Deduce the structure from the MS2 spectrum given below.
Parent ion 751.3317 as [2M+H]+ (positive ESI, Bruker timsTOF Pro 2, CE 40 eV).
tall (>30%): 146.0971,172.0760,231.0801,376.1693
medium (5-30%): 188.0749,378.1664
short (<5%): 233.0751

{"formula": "C19H25N3O3S", "smiles": "Cc1ccc2[nH]c(C(=O)NC3CCCN(S(=O)(=O)C4CC4)C3)cc2c1C"}
